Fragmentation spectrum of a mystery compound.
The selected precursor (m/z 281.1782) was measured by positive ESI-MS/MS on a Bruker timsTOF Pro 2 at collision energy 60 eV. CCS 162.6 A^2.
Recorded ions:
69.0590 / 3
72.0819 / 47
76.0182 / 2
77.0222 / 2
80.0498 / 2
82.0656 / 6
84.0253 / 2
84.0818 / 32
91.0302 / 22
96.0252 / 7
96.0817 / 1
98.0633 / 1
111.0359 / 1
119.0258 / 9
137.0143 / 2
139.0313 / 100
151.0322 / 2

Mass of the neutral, [M+H]+ basis: 281.1782 - 1.0073 = 280.1709 Da
Filtering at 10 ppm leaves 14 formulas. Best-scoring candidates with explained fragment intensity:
C11H22F2N4O2 -0.6 ppm, 97%
C12H26FN2O2P -2.4 ppm, 92%
C14H21FN4O +3.5 ppm, 99%
Coverage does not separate C14H21FN4O from C11H22F2N4O2; the formula is C14H21FN4O (+3.5 ppm, RDBE 6).
My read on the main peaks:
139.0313 C6H4FN2O+, loss of C8H18N2
119.0258 C6H3N2O+, loss of C8H19FN2
96.0252 C5H3FN+, loss of C9H19N3O
84.0818 C5H10N+, loss of C9H12FN3O
82.0656 C5H8N+, loss of C9H14FN3O
72.0819 C4H10N+, loss of C10H12FN3O
69.0590 C4H7N+, loss of C10H15FN3O
Proposed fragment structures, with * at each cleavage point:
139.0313 *C(=O)Nc1ccncc1F
119.0258 *C(=O)Nc1ccncc1*
96.0252 *c1ccncc1F
82.0656 *CC1CCN(*)C1
Record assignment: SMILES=CCN(C)CC1CCN(C(=O)Nc2ccncc2F)C1; formula=C14H21FN4O
